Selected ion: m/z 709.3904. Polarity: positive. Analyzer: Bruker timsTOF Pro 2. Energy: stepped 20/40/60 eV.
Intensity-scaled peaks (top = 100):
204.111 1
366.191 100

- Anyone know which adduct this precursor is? [2M+Na]+
- What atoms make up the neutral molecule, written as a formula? C18H25N5O2
- What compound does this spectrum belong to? 3-[(5,6-diethyl-3-oxo-2,3-dihydropyridazin-4-yl)methyl]-1-[(2,6-dimethylpyridin-4-yl)methyl]urea
- 2D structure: CCc1n[nH]c(=O)c(CNC(=O)NCc2cc(C)nc(C)c2)c1CC
